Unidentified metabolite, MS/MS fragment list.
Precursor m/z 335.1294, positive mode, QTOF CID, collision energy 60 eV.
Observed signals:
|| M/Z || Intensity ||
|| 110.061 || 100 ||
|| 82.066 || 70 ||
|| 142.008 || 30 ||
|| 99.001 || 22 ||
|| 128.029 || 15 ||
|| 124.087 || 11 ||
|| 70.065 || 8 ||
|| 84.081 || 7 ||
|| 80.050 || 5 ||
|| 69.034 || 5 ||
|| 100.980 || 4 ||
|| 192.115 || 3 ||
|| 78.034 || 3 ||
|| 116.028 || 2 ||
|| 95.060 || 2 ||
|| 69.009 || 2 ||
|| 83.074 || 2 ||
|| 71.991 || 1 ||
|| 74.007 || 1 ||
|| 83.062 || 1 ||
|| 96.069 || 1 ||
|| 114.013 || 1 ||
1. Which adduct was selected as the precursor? [M+H]+
2. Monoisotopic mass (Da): 334.1212
3. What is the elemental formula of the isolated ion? C14H19N6O2S+
4. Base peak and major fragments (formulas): 142.008 C4H4N3OS+, 110.061 C6H8NO+, 82.066 C5H8N+
5. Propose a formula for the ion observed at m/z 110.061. C6H8NO+
6. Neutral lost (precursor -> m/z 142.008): C10H15N3O
7. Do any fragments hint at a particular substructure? 70.065 = pyrrolinium (proline/pyrrolidine immonium)
8. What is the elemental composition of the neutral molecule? C14H18N6O2S
9. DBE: 9
10. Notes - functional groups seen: amide; tertiary amine; pyrrolidine
11. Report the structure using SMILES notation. Cc1nnc(NC(=O)CN2CCCC2c2noc(C3CC3)n2)s1
